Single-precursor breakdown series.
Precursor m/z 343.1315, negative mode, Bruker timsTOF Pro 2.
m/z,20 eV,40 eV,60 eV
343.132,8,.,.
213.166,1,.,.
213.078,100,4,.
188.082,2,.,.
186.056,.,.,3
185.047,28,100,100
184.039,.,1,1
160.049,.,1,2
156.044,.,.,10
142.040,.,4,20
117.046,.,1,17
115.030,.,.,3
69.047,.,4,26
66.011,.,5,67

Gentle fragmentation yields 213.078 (C11H9N4O-) as the main ion, while stronger fragmentation makes 185.047 (C9H5N4O-) the main ion.
Which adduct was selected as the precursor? [M-H]-
Q: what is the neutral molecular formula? C19H16N6O
Proposed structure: c12ccccc1c(=O)n(CC)c1nnc(CNc3ccc(C#N)cc3)n21
